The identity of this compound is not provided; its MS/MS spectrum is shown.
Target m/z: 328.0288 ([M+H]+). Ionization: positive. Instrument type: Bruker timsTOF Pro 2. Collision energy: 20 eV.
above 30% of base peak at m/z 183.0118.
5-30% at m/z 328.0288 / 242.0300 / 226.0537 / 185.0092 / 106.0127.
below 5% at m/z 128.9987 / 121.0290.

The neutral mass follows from [M+H]+ as 328.0288 - 1.0073 = 327.0215 Da.
Mass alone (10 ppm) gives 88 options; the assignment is C11H12F3NO3S2, error +1.4 ppm, RDBE 5.
Fragment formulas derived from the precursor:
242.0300 C10H12NO2S2+, loss of CHF3O
226.0537 C10H12NO3S+, loss of CHF3S
183.0118 C8H7O3S+, loss of C3H6F3NS
106.0127 C3H5FNS+, loss of C8H8F2O3S
Identified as CS(=O)(=O)c1ccc(C(=O)NCCSC(F)(F)F)cc1 (molecular formula C11H12F3NO3S2).
